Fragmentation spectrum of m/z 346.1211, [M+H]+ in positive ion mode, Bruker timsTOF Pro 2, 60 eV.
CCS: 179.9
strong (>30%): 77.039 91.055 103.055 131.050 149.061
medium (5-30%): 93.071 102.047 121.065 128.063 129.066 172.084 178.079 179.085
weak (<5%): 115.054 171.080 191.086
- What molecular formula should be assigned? C19H20ClNO3
- Canonical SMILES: Cc1ccc(C(=O)N2CCOC(c3ccccc3Cl)C2)cc1CO
